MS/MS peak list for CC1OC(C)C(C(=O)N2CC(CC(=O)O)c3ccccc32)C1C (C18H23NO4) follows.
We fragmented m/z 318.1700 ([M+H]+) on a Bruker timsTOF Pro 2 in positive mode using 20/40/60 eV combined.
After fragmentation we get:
95.086:122[C7H11+] 97.065:999[C6H9O+] 118.066:813[C8H8N+] 130.066:351[C9H8N+] 158.061:410[C10H8NO+] 160.076:127[C10H10NO+] 162.056:225[C9H8NO2+] 178.087:613[C10H12NO2+] 204.103:151[C12H14NO2+] 274.145:276[C16H20NO3+] 300.160:326[C18H22NO3+] 318.171:640[C18H24NO4+]
